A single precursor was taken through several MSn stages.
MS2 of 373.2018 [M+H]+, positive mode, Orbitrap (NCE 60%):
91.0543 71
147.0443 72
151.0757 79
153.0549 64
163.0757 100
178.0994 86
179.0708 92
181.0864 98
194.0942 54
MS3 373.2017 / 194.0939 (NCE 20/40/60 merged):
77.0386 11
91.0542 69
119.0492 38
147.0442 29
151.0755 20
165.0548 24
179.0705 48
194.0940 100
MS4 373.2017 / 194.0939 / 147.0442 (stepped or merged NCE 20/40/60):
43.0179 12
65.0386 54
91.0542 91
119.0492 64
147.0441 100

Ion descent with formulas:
C22H29O5+, minus C11H15O2 gives C11H14O3+, minus C2H7O gives C9H7O2+
formula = C22H28O5
class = Benzene and substituted derivatives / Phenylpropanes
smiles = C=CCc1ccc(OC(C)Cc2cc(OC)c(OC)c(OC)c2)c(OC)c1
